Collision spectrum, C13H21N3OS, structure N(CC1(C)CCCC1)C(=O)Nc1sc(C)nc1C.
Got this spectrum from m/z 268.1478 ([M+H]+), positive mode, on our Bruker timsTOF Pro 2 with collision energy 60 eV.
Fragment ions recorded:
68.0504:6 70.0293:43 70.9956:94 85.9701:43 86.0064:33 88.0221:18 95.0602:4 102.0375:3 112.0218:5 114.0013:47 129.0484:20 155.0279:100
